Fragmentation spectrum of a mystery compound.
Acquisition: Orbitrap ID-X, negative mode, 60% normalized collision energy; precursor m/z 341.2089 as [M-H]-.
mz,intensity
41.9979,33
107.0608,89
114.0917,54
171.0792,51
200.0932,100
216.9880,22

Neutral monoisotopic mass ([M-H]-): 341.2089 + 1.0073 = 342.2162 Da
Even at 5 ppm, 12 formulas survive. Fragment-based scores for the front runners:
C14H31FN2O6 -1.3 ppm, 44%
C18H26N6O -1.8 ppm, 94%
C17H30N2O5 +2.1 ppm, 50%
Most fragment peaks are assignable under C18H26N6O, so it is kept (-1.8 ppm, RDBE 9).
Fragment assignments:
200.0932 C10H10N5-, loss of C8H15NO
114.0917 C6H12NO-, loss of C12H13N5
107.0608 C6H7N2-, loss of C12H18N4O
41.9979 CNO-, loss of C17H25N5; cyanate
Interpreted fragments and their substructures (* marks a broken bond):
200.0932 *Nc1ccc(Nc2cccc(C)n2)nn1
114.0917 *NC(=O)C(CC)CC
107.0608 *Nc1cccc(C)n1
Record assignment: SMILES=CCC(CC)C(=O)NCCNc1ccc(Nc2cccc(C)n2)nn1; formula=C18H26N6O
